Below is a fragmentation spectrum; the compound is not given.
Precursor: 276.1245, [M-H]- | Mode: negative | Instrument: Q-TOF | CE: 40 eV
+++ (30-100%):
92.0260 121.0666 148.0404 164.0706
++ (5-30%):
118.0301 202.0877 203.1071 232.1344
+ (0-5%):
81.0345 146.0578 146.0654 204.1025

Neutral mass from [M-H]-: 276.1245 + 1.0073 = 277.1318 Da.
Mass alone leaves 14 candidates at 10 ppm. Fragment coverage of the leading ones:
C8H19N7O2S -1.1 ppm, 85%
C15H19NO4 +1.3 ppm, 99%
C13H16FN5O -7.6 ppm, 91%
The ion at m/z 232.1344 discriminates the candidates: C15H19NO4 gives C14H18NO2-, while C13H16FN5O offers no subformula.
Highest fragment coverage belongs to C15H19NO4, which deviates by +1.3 ppm and has RDBE 7.
Consistent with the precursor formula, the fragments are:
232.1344 C14H18NO2-, loss of carbon dioxide (CO2)
164.0706 C9H10NO2-, loss of C6H8O2
148.0404 C8H6NO2-, loss of C7H12O2
121.0666 C8H9O-, loss of C7H9NO3
92.0260 C6H4O-, loss of C9H14NO3
The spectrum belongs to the C15H19NO4 compound c1(OCC)cccc(C(=O)N2CCC(C)(C(=O)O)C2)c1.
